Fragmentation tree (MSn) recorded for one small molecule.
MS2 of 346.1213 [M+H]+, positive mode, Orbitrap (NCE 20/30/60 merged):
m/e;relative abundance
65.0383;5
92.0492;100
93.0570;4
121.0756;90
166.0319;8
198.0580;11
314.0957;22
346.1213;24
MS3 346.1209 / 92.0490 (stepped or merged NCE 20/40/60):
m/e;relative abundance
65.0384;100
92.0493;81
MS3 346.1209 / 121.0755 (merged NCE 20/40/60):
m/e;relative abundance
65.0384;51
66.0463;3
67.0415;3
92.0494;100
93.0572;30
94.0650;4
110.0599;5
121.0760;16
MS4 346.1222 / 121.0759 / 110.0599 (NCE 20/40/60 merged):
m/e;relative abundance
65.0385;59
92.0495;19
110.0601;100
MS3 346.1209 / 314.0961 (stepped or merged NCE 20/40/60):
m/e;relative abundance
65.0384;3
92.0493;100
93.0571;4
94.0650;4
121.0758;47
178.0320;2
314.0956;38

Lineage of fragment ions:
C17H20N3O3S+, minus C11H14N2O3S gives C6H6N+
C17H20N3O3S+, minus C10H11NO3S gives C7H9N2+
C17H20N3O3S+, minus CH4O gives C16H16N3O2S+
Q: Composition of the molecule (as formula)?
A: C17H19N3O3S
Q: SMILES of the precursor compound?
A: COC(=O)c1c(NC(=O)CNCc2cccnc2)sc2c1CCC2
